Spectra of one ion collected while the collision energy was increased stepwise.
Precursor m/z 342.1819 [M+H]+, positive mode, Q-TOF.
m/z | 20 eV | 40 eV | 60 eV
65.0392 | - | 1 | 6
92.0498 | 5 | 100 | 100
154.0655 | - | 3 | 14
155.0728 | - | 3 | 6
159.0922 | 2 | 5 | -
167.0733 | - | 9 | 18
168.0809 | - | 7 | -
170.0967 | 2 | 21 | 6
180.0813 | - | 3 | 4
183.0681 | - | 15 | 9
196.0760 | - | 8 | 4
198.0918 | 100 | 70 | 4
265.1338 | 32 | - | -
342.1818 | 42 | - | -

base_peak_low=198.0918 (C13H12NO+); base_peak_high=92.0498 (C6H6N+)
1. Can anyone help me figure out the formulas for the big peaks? 265.1338 C17H17N2O+; 198.0918 C13H12NO+; 183.0681 C12H9NO+; 170.0967 C12H12N+; 167.0733 C12H9N+; 154.0655 C11H8N+; 92.0498 C6H6N+
2. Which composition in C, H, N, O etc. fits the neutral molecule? C19H23N3O3
3. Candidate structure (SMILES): c1cccc(OCc2cccnc2)c1CN1CC(OC)CC1C(N)=O
